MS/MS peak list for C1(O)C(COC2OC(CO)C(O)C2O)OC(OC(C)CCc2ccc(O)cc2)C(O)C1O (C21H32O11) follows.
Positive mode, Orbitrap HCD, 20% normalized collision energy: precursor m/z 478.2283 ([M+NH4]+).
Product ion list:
<pre>
149.096; I=1.00 (C10H13O+)
107.049; I=0.72 (C7H7O+)
145.050; I=0.32 (C6H9O4+)
133.049; I=0.26 (C5H9O4+)
275.128; I=0.25 (C16H19O4+)
215.107; I=0.25 (C14H15O2+)
233.118; I=0.20 (C14H17O3+)
85.028; I=0.18 (C4H5O2+)
257.118; I=0.15 (C16H17O3+)
127.039; I=0.14 (C6H7O3+)
163.060; I=0.13 (C6H11O5+)
150.076; I=0.12
</pre>
